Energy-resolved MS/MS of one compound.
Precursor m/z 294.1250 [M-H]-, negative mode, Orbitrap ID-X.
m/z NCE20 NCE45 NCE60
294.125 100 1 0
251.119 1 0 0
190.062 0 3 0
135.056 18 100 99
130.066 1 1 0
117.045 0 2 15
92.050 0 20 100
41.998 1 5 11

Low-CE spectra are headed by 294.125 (C17H16N3O2-); high-CE spectra are headed by 92.050 (C6H6N-).
MS2 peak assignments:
135.056 C7H7N2O-, 117.045 C7H5N2-, 92.050 C6H6N-, 41.998 CNO-
Proposed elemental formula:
C17H17N3O2
2D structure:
O=C(N)c1ccc(NC(=O)C2Cc3ccccc3CN2)cc1
